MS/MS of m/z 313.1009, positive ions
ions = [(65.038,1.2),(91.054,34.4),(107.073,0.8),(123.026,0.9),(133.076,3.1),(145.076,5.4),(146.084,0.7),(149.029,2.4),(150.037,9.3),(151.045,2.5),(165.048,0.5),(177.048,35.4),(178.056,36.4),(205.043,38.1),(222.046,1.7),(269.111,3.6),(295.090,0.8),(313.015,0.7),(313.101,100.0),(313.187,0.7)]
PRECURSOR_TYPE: [M+H]+. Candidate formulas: C13H19ClF2O4 (-1.2 ppm), C17H16N2O2S (+1.2 ppm), C14H20ClF3S (+3.2 ppm), C12H17ClN6S (+3.9 ppm), C14H14F6O (-4.0 ppm); 28 CHNOPSFCl formulas within 5 ppm. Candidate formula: C17H16N2O2S. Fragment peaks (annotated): 269.111 C16H17N2S+; 205.043 C10H9N2OS+; 178.056 C9H10N2S+; 177.048 C9H9N2S+; 91.054 C7H7+. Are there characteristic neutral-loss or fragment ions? 91.054 = benzyl/tropylium. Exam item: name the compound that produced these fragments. benzyl 3-amino-4,6-dimethylthieno[2,3-b]pyridine-2-carboxylate. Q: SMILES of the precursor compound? Cc1cc(C)c2c(N)c(C(=O)OCc3ccccc3)sc2n1. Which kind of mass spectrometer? Orbitrap ID-X. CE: merged NCE 20/45/60.
